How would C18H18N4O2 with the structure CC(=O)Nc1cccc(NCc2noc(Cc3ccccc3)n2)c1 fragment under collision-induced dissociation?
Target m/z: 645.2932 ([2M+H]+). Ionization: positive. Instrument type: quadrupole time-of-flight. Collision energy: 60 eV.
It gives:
**30-100%** 163.0871
**5-30%** 121.0774 [C7H9N2+]; 122.0733; 164.0826; 205.1074
**0-5%** 122.0853 [C7H10N2+]; 145.0744; 146.0749; 147.0705 [C9H9NO+]; 158.0724 [C9H8N3+]; 176.0819; 188.0731; 264.1157 [C16H14N3O+]
CCS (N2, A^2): 239.4
